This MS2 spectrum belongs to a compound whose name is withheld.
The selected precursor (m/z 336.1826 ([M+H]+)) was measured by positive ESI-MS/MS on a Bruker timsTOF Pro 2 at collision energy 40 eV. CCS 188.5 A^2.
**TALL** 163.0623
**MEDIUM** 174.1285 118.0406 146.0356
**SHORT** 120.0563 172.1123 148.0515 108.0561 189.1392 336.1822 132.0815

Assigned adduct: [M+H]+. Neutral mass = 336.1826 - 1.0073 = 335.1753 Da.
Q: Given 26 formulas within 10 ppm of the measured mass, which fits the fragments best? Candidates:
C11H23ClFN9 +1.3 ppm, 86%
C16H22FN5O2 -1.3 ppm, 100%
C19H21N5O +2.1 ppm, 100%
C16H25N5OS -7.9 ppm, 100%
Candidate C19H21N5O preferred (+2.1 ppm, RDBE 12); candidates such as C16H22FN5O2 achieve the same coverage only with more heteroatom kinds.
Fragments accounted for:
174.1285 C12H16N+, loss of C7H6N4O
172.1123 C12H14N+, loss of C7H8N4O
163.0623 C7H7N4O+, loss of C12H15N
148.0515 C7H6N3O+, loss of C12H16N2
146.0356 C7H4N3O+, loss of C12H18N2
120.0563 C6H6N3+, loss of C13H16N2O
118.0406 C6H4N3+, loss of C13H18N2O
Interpreted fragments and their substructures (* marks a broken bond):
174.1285 *C(C)c1cccc(N2CCCC2)c1
172.1123 *C(C)c1cccc(N2CCCC2)c1
163.0623 *NC(=O)c1ccc2nncn2c1
148.0515 *C(=O)c1ccc2nncn2c1
Formula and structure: C19H21N5O; CC(NC(=O)c1ccc2nncn2c1)c1cccc(N2CCCC2)c1
Stereoisomers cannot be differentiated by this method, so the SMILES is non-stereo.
